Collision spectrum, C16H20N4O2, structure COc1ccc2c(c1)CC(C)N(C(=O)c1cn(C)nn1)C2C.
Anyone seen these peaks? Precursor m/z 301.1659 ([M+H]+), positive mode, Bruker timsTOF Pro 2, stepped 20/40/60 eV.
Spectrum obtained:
major (over 30%) | 91.055 [C7H7+], 110.036 [C4H4N3O+], 146.070, 149.097 [C10H13O+], 160.085, 172.084, 173.094, 175.112 [C12H15O+], 190.123 [C12H16NO+], 202.123 [C13H16NO+], 214.125, 215.119, 216.124, 230.118, 232.134, 273.160, 301.167 [C16H21N4O2+]
moderate (5 to 30%) | 187.103, 201.104
